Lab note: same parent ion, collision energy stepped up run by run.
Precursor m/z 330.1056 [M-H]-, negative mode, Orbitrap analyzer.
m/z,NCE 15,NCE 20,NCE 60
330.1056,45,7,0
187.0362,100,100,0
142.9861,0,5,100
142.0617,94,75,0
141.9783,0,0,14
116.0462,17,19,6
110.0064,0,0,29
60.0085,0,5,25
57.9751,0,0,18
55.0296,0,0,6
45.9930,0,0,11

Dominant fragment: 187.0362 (C7H11N2S2-) at low energy, 142.9861 (C5H5NS2-) at high energy.
Q: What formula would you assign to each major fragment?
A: 187.0362 C7H11N2S2-; 142.9861 C5H5NS2-; 142.0617 C5H8N3O2-; 141.9783 C5H4NS2-; 116.0462 C3H6N3O2-; 110.0064 C5H4NS-; 45.9930 NO2-
Q: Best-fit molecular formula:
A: C12H21N5O2S2
Q: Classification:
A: Azoles / Thiazoles
Q: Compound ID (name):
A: Axid Ar
Q: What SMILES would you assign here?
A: CNC(=C[N+](=O)[O-])NCCSCc1csc(CN(C)C)n1
